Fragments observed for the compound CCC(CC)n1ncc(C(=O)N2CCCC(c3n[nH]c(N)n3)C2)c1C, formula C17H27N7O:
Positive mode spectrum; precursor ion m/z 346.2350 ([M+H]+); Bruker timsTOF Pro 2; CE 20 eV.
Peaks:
#1 109.0400  70 = C5H5N2O+
#2 153.1390  52 = C9H17N2+
#3 179.1187  999 = C10H15N2O+
#4 194.1042  128 = C8H12N5O+
#5 346.2364  867 = C17H28N7O+
